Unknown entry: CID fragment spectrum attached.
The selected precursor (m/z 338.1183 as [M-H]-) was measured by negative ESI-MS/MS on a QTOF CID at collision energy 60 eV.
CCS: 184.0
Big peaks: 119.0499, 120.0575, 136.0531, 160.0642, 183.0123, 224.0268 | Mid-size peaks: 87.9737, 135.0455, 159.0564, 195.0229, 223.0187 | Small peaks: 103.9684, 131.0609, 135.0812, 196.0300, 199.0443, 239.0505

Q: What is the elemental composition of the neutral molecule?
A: C15H21N3O4S
Q: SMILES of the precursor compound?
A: COc1c(C)cc(S(=O)(=O)Nc2nnc(C(C)(C)C)o2)cc1C
Q: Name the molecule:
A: N-(5-tert-butyl-1,3,4-oxadiazol-2-yl)-4-methoxy-3,5-dimethylbenzene-1-sulfonamide
